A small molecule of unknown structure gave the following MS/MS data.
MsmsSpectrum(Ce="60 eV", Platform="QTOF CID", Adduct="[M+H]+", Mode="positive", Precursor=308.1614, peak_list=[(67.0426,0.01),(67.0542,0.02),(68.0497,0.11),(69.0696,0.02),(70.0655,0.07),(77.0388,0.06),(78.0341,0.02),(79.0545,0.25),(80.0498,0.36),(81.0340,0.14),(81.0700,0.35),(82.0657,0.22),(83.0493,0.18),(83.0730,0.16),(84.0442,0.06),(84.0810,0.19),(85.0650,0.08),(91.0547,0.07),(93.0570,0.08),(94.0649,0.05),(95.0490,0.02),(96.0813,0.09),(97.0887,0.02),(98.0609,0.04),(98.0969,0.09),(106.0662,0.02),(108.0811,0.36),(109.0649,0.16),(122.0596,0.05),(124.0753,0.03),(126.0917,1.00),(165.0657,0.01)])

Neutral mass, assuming [M+H]+: 308.1614 - 1.0073 = 307.1541 Da.
Within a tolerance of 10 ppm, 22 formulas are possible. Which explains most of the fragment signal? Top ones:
C15H21N3O4 +3.0 ppm, 100%
C13H18FN7O -5.1 ppm, 100%
C15H21F4NO -5.9 ppm, 100%
C9H22N7O3P +6.3 ppm, 100%
C10H19F2N7O2 -8.8 ppm, 100%
Tied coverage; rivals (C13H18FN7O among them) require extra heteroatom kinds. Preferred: C15H21N3O4, +3.0 ppm, RDBE 7.
Observed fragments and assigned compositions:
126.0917 C7H12NO+, loss of C8H10N2O3
108.0811 C7H10N+, loss of C8H12N2O4
84.0810 C5H10N+, loss of C10H12N2O4; tetrahydropyridinium (piperidine type)
82.0657 C5H8N+, loss of C10H14N2O4
81.0700 C6H9+, loss of C9H13N3O4
80.0498 C5H6N+, loss of C10H16N2O4
79.0545 C6H7+, loss of C9H15N3O4
Substructures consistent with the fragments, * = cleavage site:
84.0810 *C1CCCN(*)C1
82.0657 *C1CCCN(*)C1
80.0498 *C1CCCN(*)C1
Output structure O=C(O)CC1CCCN(C(=O)NCc2cc(C3CC3)no2)C1, formula C15H21N3O4.
